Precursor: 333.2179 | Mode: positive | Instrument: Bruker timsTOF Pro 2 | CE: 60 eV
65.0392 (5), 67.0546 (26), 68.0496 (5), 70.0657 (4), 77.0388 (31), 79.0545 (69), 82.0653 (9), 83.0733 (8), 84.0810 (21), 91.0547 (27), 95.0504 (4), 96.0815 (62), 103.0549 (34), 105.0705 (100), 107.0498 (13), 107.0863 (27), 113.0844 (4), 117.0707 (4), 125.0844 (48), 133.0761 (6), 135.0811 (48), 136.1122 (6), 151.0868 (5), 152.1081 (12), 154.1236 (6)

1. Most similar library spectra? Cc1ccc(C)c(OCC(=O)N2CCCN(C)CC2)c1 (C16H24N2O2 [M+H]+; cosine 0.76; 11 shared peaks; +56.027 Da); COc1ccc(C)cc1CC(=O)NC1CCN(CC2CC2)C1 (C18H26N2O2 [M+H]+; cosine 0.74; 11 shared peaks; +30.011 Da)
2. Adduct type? [M+H]+
3. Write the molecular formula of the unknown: C19H28N2O3
4. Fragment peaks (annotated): 105.0705 C8H9+, 96.0815 C6H10N+, 79.0545 C6H7+
5. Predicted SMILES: O(CC(=O)NC1CCCC1N1CCC(O)C1)c1ccc(CC)cc1
